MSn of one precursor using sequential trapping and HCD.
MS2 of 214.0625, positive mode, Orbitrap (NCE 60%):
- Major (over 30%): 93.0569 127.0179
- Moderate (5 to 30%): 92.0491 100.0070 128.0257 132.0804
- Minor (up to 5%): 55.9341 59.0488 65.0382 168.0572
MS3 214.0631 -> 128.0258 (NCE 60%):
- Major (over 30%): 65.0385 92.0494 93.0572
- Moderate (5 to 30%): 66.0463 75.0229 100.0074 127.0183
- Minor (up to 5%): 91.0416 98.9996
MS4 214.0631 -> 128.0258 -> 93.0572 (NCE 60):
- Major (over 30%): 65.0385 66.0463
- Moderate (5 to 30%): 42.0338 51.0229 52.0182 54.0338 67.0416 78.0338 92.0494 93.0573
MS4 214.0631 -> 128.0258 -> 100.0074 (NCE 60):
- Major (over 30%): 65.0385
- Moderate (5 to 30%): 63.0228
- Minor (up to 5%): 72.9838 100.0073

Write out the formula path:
C10H13ClNO2+ -(C4H6O2)-> C6H7ClN+ -(Cl)-> C6H7N+
C10H13ClNO2+ -(C4H6O2)-> C6H7ClN+ -(CH2N)-> C5H5Cl+
{"adduct": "[M+H]+", "formula": "C10H12ClNO2", "smiles": "CC(C)(Nc1ccc(Cl)cc1)C(=O)O"}
